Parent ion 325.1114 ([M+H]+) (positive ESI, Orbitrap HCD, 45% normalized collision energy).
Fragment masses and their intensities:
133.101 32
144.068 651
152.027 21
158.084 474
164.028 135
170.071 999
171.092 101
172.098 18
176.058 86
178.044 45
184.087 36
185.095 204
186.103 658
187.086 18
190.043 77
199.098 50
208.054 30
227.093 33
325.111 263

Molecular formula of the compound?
C17H16N4OS
Canonical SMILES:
CC(=NNC(=O)Cc1cccs1)c1ccc(-n2ccnc2)cc1
